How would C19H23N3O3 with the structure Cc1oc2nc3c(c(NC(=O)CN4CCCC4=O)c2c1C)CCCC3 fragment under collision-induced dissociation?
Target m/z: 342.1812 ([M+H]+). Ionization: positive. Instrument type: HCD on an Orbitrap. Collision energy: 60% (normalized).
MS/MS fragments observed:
abundant, 30-100%:
98.0597 [C5H8NO+] / 217.1337 [C13H17N2O+]
less abundant, 5-30%:
70.0648 [C4H8N+] / 218.1178
low abundance, 0-5%:
69.0332 [C4H5O+] / 189.1022 [C11H13N2O+] / 229.1339 [C14H17N2O+]
